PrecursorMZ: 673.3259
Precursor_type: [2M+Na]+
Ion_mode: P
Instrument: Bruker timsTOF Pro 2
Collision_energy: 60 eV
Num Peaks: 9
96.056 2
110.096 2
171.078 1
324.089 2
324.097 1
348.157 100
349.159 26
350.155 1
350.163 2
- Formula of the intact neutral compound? C20H23NO3
- Annotate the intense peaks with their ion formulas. 348.157 C20H23NNaO3+
- Substructure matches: amide, alcohol, methoxy, benzene ring, pyrrolidine
- Top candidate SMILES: C(=O)(Cc1cccc2ccc(OC)cc12)N1CCC(O)(C2CC2)C1
